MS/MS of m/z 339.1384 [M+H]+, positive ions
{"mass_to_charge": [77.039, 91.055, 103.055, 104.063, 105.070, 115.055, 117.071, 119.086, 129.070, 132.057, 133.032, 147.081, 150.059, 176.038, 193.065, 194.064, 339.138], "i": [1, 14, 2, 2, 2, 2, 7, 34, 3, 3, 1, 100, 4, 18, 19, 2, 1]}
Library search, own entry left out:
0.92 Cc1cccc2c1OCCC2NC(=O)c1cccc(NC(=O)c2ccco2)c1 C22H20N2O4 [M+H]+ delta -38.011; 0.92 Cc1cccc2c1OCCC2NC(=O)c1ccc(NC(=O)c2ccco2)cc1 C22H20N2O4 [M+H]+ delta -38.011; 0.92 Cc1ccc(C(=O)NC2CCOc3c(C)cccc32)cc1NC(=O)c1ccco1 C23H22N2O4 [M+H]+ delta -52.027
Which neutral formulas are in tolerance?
C16H22N2O4S (+3.2 ppm), C19H18F4O (+5.2 ppm), C7H21F3N8S2 (+8.4 ppm); 67 CHNOPSFCl formulas within 10 ppm
Anyone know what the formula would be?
C16H22N2O4S
Fragment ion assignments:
176.038 C6H10NO3S+, 147.081 C10H11O+, 119.086 C9H11+
Which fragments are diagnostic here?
91.055 = benzyl/tropylium
What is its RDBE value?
7
Elucidated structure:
Cc1cccc2c1OCCC2NC(=O)N1CCC(S(C)(=O)=O)C1
Which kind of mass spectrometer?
Bruker timsTOF Pro 2
Energy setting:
20/40/60 eV combined
Collision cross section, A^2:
177.9
